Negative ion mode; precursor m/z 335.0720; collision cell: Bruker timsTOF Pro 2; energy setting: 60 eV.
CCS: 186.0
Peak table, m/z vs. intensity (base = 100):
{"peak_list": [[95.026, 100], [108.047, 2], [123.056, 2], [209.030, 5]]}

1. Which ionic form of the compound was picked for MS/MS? [M-H]-
2. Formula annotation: C15H14ClFN4O2
3. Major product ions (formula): 209.030 C10H7ClFN2-
4. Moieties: amide; aniline nitrogen; benzene ring; pyrrolidine; aryl fluoride; aryl chloride
5. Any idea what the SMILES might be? O=C(NC1CCN(c2ccc(Cl)c(F)c2)C1)c1ccc(=O)[nH]n1
